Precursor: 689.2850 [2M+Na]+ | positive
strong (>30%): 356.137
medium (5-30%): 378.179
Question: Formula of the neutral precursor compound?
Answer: C20H19N3O2
Question: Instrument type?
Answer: Bruker timsTOF Pro 2
Question: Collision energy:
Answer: 40 eV
Question: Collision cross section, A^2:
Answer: 271.2
